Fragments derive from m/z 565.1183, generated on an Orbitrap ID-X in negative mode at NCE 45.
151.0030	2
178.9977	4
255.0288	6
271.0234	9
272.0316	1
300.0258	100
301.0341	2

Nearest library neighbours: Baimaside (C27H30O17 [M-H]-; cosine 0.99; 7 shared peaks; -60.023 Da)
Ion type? [M-H]-
Which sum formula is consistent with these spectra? C25H26O15
Assign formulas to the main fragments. 300.0258 C15H8O7-, 271.0234 C14H7O6-, 255.0288 C14H7O5-
Hallmark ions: 151.0030 = flavonoid A-ring RDA ion (1,3A-)
What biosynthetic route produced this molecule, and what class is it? Shikimates and Phenylpropanoids / Flavonoids / Flavonols
Molecular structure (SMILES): O=c1c(OC2OC(CO)C(O)C2OC2OCC(O)C(O)C2O)c(-c2ccc(O)c(O)c2)oc2cc(O)cc(O)c12
Name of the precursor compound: Quercetin 3-xylosyl-(1->2)-alpha-L-arabinofuranoside
Known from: Persoonia gunnii, Cenarrhenes nitida, Bellendena montana, Andromeda polifolia
